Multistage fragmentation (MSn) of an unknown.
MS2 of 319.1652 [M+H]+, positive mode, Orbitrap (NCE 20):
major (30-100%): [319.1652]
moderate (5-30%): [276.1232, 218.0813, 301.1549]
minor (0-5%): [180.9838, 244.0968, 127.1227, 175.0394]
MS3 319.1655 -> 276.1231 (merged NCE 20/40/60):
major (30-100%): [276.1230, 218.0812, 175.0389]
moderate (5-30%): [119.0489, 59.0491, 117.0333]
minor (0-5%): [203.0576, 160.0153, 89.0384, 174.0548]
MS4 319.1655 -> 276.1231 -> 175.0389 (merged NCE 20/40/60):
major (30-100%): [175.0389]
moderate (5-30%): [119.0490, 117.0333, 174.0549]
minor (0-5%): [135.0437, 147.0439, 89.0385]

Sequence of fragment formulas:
C17H23N2O4+ -(C2H5N)-> C15H18NO4+ -(C5H11NO)-> C10H7O3+
What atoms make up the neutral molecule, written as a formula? C17H22N2O4
Write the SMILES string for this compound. COc1cccc2cc(C(=O)N3CCN(CC(C)O)CC3)oc12
